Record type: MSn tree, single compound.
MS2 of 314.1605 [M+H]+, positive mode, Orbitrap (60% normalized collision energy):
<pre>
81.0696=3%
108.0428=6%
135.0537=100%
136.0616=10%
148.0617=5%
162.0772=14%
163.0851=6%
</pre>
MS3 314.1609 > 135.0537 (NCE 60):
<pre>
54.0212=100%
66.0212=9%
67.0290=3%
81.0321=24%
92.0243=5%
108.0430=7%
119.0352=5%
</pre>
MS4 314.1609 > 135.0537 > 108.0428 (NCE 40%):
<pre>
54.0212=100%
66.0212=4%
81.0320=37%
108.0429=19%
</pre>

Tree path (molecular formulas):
C16H20N5O2+ -(C11H15O2)-> C5H5N5+ -(CHN)-> C4H4N4+
formula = C16H19N5O2
name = 9-{2-[4-(propan-2-yloxy)phenoxy]ethyl}-9H-purin-6-amine
smiles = c1nc2c(N)ncnc2n1CCOc1ccc(OC(C)C)cc1
